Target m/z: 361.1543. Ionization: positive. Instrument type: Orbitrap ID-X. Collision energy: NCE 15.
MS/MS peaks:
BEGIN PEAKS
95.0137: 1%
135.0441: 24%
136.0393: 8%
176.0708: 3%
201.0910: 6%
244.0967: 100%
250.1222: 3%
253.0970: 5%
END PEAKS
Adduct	[M+H]+
Neutral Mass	360.1474
Precursor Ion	C22H21N2O3+
Fragments	253.0970 C15H13N2O2+; 244.0967 C14H14NO3+; 136.0393 C7H6NO2+
Formula	C22H20N2O3
Rdbe	14
Smiles	COc1ccc(C(CNC(=O)c2ccco2)c2c[nH]c3ccccc23)cc1
Name	N-[2-(1H-indol-3-yl)-2-(4-methoxyphenyl)ethyl]furan-2-carboxamide
